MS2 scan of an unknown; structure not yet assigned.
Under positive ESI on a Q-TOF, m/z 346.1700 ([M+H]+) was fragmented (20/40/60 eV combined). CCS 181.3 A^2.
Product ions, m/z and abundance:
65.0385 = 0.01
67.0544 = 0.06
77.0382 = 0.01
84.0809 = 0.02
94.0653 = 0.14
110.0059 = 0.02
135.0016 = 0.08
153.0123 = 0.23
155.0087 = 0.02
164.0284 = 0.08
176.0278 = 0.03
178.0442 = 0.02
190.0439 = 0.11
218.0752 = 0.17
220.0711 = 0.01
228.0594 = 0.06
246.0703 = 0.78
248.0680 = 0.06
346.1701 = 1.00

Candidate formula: C17H23N5OS
Canonical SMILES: C1CCN(c2ncnc3sccc23)CC1C(=O)N1CCC(N)CC1
